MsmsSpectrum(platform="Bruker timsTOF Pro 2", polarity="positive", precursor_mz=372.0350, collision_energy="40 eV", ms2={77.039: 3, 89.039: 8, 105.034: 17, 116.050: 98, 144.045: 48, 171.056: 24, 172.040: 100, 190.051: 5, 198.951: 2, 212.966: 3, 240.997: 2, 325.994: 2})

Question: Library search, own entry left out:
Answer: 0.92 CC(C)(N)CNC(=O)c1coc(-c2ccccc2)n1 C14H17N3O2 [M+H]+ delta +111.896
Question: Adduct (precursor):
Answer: [M+H]+
Question: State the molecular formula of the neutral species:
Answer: C17H14BrN3O2
Question: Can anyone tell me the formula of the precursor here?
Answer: C17H15BrN3O2+
Question: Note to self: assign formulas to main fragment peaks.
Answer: 172.040 C10H6NO2+, 171.056 C10H7N2O+, 144.045 C9H6NO+, 116.050 C8H6N+, 77.039 C6H5+
Question: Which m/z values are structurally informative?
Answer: 77.039 = phenyl
Question: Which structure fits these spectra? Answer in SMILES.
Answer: c1cc(Br)cnc1N(CC)C(=O)c1coc(-c2ccccc2)n1
